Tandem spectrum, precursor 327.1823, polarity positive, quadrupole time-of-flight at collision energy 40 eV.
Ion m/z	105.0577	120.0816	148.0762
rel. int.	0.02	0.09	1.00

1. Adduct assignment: [M+H]+
2. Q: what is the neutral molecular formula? C18H22N4O2
3. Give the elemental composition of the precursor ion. C18H23N4O2+
4. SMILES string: CN(C)c1ccc(C(=O)NCc2cc(=O)[nH]c(C3CCC3)n2)cc1
